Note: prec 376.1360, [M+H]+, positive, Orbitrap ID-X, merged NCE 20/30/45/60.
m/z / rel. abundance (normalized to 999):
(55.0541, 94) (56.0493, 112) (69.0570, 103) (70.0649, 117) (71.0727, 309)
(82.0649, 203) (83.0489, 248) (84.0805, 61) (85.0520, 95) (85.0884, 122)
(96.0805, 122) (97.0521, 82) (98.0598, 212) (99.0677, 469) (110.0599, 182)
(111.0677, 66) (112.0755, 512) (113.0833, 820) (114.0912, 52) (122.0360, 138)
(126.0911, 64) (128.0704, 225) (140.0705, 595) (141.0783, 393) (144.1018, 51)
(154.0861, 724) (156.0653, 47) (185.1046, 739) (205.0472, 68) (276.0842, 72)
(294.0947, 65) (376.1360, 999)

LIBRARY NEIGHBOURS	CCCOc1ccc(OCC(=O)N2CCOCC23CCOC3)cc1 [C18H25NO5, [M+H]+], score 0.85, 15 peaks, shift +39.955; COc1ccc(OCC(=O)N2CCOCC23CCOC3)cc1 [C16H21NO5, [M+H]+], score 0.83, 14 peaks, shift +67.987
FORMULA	C17H20F3NO5
SMILES	O=C(COc1ccccc1OCC(F)(F)F)N1CCOCC12CCOC2
